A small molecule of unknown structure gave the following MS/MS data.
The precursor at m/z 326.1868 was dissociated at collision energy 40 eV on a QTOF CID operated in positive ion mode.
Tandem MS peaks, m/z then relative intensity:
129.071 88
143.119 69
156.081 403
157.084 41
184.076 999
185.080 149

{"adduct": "[M+H]+", "formula": "C19H23N3O2", "smiles": "c1ccc2c(C)c(C(=O)N3CC4OCCN(C)C4C3)c(C)nc2c1"}
